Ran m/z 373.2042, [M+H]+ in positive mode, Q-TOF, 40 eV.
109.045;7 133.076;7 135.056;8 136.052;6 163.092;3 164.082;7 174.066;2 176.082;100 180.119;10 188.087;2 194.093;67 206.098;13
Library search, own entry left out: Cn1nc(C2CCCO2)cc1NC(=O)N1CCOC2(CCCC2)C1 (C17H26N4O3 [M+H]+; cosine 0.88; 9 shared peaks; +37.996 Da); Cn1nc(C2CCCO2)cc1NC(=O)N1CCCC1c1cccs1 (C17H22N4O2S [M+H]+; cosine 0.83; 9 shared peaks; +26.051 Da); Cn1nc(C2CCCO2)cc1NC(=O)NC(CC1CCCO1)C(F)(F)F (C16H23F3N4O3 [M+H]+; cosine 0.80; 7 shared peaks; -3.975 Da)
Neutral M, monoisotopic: 372.1962
Formula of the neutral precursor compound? C20H25FN4O2
Key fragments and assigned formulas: 206.098 C12H13FNO+, 194.093 C9H12N3O2+, 180.119 C11H15FN+, 176.082 C9H10N3O+, 164.082 C8H10N3O+, 133.076 C8H9N2+, 109.045 C7H6F+
Which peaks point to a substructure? 109.045 = fluorobenzyl
Canonical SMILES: Cn1nc(C2CCCO2)cc1NC(=O)N1CCCC1Cc1cccc(F)c1
